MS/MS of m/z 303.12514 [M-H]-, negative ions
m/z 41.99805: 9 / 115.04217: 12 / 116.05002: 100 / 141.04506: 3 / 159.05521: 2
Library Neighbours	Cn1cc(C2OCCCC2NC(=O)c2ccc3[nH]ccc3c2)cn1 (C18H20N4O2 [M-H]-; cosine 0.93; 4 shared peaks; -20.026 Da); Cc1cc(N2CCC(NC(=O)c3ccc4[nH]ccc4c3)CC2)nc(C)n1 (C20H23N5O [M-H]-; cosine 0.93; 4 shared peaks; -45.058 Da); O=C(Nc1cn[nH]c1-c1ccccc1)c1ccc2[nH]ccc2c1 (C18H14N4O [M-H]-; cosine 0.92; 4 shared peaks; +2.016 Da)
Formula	C18H16N4O
Precursor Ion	C18H15N4O-
Smiles	c1cc2cc[nH]c2cc1C(=O)NCc1ccc2c(c1)ncn2C
Name	N-[(1-METHYL-1H-1,3-BENZODIAZOL-5-YL)METHYL]-1H-INDOLE-6-CARBOXAMIDE
Instrument	Orbitrap ID-X
Collision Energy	NCE 60%
